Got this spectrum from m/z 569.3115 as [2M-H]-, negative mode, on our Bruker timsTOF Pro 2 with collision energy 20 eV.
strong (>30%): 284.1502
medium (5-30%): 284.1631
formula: C15H19N5O
fragments: 284.1502 C15H18N5O-
